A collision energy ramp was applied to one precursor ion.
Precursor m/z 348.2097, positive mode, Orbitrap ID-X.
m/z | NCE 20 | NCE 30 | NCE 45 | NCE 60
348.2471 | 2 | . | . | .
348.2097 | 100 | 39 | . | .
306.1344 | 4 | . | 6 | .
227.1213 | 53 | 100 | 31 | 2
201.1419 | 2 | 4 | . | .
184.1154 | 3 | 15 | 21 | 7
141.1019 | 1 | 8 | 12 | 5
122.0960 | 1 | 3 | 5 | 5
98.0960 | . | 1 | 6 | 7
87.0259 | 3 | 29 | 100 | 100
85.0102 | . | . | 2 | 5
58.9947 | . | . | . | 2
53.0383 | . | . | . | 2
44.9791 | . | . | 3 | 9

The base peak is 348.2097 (C19H30N3OS+) when the collision energy is low and 87.0259 (C4H7S+) when it is high.
1. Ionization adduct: [M+H]+
2. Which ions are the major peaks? 227.1213 C11H19N2OS+; 184.1154 C10H18NS+; 141.1019 C7H13N2O+; 87.0259 C4H7S+
3. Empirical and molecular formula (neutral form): C19H29N3OS
4. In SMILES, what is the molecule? Cc1ccc(NC(=O)NCC2CCN(C3CCSC3)CC2)cc1C
